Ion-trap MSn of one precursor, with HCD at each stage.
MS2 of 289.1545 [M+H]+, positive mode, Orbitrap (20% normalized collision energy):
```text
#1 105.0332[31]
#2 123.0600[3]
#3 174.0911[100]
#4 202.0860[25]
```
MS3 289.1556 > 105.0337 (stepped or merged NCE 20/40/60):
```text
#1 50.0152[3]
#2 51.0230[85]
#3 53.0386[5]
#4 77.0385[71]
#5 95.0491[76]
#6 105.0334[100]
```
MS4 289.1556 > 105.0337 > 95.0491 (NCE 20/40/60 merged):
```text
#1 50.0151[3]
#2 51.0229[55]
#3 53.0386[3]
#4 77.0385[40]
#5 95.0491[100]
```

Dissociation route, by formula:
C16H21N2O3+ -(C9H16N2O2)-> C7H5O+
Neutral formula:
C16H20N2O3
Assigned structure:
O=C(C1CCCN1C(=O)c1ccccc1)N1CCOCC1
